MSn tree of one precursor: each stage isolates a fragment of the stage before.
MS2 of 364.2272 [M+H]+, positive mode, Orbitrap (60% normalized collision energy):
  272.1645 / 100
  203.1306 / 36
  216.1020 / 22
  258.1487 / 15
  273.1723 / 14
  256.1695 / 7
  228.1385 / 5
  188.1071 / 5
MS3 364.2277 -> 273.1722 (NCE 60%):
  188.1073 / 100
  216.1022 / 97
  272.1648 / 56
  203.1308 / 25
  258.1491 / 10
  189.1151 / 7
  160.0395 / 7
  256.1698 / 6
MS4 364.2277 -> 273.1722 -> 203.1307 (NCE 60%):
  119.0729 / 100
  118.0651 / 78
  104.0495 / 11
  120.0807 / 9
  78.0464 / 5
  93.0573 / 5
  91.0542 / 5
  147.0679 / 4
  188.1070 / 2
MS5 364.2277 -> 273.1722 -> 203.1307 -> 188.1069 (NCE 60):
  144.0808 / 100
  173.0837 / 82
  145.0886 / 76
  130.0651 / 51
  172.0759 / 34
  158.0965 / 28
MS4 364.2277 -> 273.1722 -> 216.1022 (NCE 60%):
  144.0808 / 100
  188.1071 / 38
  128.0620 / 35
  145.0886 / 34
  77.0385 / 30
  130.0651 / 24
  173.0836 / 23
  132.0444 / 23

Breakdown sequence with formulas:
C24H30NO2+ -(C7H7)-> C17H23NO2+ -(C4H6O)-> C13H17NO+ -(CH3)-> C12H14NO+
C24H30NO2+ -(C7H7)-> C17H23NO2+ -(C4H9)-> C13H14NO2+
FORMULA	C24H29NO2
CLASS	Benzoquinolines
SMILES	CC1(C)CC(=O)C2=C(C1)NC1=C(C(=O)CC(C)(C)C1)C2Cc1ccccc1
NAME	9-Benzyl-3,3,6,6-tetramethyl-3,4,6,7,9,10-hexahydro-1,8(2H,5H)-acridinedione
